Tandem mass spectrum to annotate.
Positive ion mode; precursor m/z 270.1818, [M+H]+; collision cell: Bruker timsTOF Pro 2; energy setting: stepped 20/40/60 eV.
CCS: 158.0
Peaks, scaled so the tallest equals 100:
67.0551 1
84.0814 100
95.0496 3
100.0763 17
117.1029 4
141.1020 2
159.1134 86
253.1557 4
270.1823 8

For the [M+H]+ case the neutral comes to 270.1818 - 1.0073 = 269.1745 Da.
The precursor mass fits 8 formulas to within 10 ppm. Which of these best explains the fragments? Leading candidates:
C13H23N3O3 +2.2 ppm, 99%
C11H25F2N3S +3.0 ppm, 48%
C7H24N7O2P +6.0 ppm, 96%
C11H20FN7 -7.1 ppm, 46%
Top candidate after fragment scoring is C13H23N3O3 at +2.2 ppm with RDBE 4.
Subformula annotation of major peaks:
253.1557 C13H21N2O3+, loss of ammonia (H3N)
159.1134 C7H15N2O2+, loss of C6H9NO
117.1029 C5H13N2O+, loss of C8H11NO2
100.0763 C5H10NO+, loss of C8H14N2O2; methylene-morpholinium
84.0814 C5H10N+, loss of C8H14N2O3
Assign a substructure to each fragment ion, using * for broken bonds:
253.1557 *C1(C(=O)N2CCOC(CNC(C)=O)C2)CCCC1
159.1134 *N1CCOC(CNC(C)=O)C1
117.1029 *NCC1CN(*)CCO1
84.0814 *C1(N)CCCC1
Identification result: N-{[4-(1-aminocyclopentanecarbonyl)morpholin-2-yl]methyl}acetamide (C13H23N3O3) with SMILES CC(=O)NCC1CN(C(=O)C2(N)CCCC2)CCO1.
